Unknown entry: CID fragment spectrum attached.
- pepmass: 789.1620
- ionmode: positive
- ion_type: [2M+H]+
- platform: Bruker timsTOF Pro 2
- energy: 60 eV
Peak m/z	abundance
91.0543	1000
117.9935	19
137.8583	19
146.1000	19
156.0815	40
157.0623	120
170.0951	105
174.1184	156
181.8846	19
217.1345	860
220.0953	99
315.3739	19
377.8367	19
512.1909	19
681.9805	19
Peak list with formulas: 156.0815 C11H10N+; 91.0543 C7H7+
Which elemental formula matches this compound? C18H19ClN2O4S
Detected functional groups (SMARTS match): amide; sulfonamide; benzene ring; morpholine; aryl chloride
SMILES: O=C(NCc1ccccc1)C1CN(S(=O)(=O)c2ccccc2Cl)CCO1
